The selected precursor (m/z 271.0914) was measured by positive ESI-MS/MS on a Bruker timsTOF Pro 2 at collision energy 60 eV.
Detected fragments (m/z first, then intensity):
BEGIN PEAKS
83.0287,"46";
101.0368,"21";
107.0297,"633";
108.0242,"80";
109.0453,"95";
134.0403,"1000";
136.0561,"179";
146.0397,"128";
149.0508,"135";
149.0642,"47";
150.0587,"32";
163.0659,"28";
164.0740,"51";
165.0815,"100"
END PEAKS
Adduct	[M+H]+
Formula	C12H15FN2O2S
Diagnostic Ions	109.0453 = fluorobenzyl
Rdbe	6
Name	N-[(2-cyano-4-fluorophenyl)methyl]-N-methylpropane-1-sulfonamide
Smiles	N(C)(Cc1ccc(F)cc1C#N)S(=O)(=O)CCC
